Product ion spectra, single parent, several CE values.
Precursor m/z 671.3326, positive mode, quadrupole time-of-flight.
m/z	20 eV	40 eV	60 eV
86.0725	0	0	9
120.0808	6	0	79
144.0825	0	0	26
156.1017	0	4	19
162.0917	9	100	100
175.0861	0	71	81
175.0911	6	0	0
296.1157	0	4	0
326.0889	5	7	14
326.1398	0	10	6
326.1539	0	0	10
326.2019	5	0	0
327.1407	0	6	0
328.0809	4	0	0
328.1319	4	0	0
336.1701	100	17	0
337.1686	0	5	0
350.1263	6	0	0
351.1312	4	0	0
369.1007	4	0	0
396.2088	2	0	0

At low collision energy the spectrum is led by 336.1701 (C20H22N3O2+); at high energy, 162.0917 (C10H12NO+) takes over.
Which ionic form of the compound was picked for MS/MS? [2M+H]+. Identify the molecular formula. C20H21N3O2. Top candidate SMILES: CC(=O)Nc1cccc(C(C)NCc2cc(-c3ccccc3)on2)c1.
